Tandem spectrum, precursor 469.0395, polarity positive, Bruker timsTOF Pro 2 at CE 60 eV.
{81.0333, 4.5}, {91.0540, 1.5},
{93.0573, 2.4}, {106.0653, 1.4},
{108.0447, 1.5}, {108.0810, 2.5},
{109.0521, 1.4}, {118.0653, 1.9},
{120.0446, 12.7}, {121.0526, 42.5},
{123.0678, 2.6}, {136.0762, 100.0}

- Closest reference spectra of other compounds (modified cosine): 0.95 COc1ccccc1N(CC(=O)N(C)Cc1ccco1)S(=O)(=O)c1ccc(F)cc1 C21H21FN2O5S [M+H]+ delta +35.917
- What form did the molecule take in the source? [M+H]+
- Anyone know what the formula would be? C20H18Cl2N2O5S
- Fragmentation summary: 136.0762 C8H10NO+; 120.0446 C7H6NO+; 81.0333 C5H5O+
- Molecular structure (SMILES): S(=O)(=O)(c1cc(Cl)ccc1Cl)N(CC(=O)NCc1ccco1)c1ccccc1OC
- What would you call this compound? N-[(furan-2-yl)methyl]-2-[N-(2-methoxyphenyl)-2,5-dichlorobenzenesulfonamido]acetamide
